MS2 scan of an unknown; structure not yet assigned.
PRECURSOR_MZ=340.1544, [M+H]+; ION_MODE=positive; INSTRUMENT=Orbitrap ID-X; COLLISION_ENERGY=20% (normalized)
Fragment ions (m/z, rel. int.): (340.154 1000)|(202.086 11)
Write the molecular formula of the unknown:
C20H21NO4
Contained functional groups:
methoxy, benzene ring, pyridine
Structure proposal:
COc1ccc(Cc2nccc3cc(OC)c(OC)cc23)cc1OC
Known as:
papaverine
